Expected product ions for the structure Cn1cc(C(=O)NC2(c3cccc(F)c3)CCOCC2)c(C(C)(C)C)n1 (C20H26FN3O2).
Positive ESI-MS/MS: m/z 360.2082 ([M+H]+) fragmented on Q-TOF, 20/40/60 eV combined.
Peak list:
m/z (Th)  RA        Annotation
82.029    8
83.060    10        C4H7N2+
99.056    3
109.041   28
126.067   22        C5H8N3O+
139.124   4         C8H15N2+
149.074   9
165.103   10        C9H13N2O+
166.100   4
179.087   3         C11H12FO+
182.129   52        C9H16N3O+
360.209   100       C20H27FN3O2+
